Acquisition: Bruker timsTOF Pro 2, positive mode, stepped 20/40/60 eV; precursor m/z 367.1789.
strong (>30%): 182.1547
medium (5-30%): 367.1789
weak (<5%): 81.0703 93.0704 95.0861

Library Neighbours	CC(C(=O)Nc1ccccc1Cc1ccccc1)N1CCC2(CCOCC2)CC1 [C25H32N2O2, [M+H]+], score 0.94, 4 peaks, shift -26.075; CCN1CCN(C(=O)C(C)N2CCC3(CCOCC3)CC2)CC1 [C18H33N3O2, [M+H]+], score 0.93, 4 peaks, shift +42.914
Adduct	[M+H]+
Candidate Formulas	C19H27ClN2O3 (+1.6 ppm), C13H27F4N2O3P (+5.7 ppm), C19H27ClF4 (-5.8 ppm); 65 CHNOPSFCl formulas within 10 ppm
Formula	C19H27ClN2O3
Precursor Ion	C19H28ClN2O3+
Smiles	COc1ccc(Cl)cc1NC(=O)C(C)N1CCC2(CCOCC2)CC1
